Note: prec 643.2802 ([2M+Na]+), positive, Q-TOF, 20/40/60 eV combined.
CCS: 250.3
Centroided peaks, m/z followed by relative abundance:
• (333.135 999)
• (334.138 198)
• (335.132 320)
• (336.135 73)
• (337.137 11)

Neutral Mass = 310.1448
Formula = C16H23ClN2O2
Precursor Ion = C32H46Cl2N4NaO4+
